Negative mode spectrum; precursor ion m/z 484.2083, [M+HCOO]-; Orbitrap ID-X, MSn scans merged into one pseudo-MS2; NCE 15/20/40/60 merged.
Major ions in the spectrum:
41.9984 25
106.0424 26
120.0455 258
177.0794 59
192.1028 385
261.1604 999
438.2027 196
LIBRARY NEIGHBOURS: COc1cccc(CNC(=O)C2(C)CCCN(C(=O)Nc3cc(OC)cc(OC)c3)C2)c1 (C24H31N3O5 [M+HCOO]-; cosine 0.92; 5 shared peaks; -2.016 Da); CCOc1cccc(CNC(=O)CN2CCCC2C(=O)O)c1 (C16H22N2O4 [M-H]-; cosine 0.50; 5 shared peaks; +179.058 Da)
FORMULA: C24H29N3O5
DIAGNOSTIC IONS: 41.9984 = cyanate
SMILES: COc1cccc(CNC(=O)C2(C)CCCN(C(=O)Nc3ccc4c(c3)OCCO4)C2)c1
NAME: N1-(2,3-DIHYDRO-1,4-BENZODIOXIN-6-YL)-N3-[(3-METHOXYPHENYL)METHYL]-3-METHYLPIPERIDINE-1,3-DICARBOXAMIDE
